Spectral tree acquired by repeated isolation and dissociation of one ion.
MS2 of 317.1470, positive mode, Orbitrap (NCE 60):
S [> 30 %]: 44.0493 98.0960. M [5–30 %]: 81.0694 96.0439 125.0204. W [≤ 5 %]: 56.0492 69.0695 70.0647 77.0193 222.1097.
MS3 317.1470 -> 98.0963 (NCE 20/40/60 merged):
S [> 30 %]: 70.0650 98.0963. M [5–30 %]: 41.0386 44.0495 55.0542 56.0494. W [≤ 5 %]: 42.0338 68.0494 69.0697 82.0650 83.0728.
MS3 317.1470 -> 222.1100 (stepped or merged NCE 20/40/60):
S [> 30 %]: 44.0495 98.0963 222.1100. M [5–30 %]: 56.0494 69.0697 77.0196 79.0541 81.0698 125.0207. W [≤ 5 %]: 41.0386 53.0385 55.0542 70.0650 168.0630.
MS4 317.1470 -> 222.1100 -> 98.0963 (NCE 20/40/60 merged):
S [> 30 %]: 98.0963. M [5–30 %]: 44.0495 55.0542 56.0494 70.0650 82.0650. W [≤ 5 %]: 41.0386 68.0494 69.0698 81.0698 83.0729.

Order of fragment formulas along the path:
C15H20F3N2O2+ -(C9H8F3NO2)-> C6H12N+
C15H20F3N2O2+ -(C5H5NO)-> C10H15F3NO+ -(C4H3F3O)-> C6H12N+
What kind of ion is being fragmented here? [M+H]+
MolecularFormula: C15H19F3N2O2
Can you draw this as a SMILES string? O=C(CCC(F)(F)F)N1CCCC(COc2ccncc2)C1
